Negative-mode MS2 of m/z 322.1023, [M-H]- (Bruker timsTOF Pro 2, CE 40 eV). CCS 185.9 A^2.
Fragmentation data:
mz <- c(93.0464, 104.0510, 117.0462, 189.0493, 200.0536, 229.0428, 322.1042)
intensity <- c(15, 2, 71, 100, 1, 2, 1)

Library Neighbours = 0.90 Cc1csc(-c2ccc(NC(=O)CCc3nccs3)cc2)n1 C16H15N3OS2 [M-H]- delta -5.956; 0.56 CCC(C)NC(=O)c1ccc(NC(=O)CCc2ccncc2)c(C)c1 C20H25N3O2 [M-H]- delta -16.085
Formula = C18H17N3OS
Fragments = 189.0493 C10H9N2S-
Smiles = c1(-c2nc(C)cs2)ccc(NC(=O)CCc2ccccn2)cc1
